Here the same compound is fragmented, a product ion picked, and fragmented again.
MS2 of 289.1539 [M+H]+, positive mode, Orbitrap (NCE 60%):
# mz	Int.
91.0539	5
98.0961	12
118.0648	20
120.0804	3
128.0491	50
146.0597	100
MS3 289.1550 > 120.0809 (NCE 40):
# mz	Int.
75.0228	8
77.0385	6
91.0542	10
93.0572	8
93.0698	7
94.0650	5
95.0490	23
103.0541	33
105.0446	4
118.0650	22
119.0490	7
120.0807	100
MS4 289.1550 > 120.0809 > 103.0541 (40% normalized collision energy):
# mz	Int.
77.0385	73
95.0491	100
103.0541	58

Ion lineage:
C16H21N2O3+ -(C8H11NO3)-> C8H10N+ -(H3N)-> C8H7+
{"formula": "C16H20N2O3", "smiles": "O=C(NC1(C(=O)O)CCCCC1)N1CCc2ccccc21"}
